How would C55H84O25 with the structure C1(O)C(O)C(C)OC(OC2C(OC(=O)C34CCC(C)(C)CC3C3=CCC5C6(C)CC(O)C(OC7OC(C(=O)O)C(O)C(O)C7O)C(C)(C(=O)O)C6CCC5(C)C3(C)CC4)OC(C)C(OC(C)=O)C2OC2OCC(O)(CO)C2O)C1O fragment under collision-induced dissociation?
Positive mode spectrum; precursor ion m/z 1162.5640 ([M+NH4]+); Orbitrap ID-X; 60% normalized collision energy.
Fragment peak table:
71.0488 58 C4H7O+
83.0488 100 C5H7O+
85.0281 99 C4H5O2+
111.0440 52 C6H7O2+
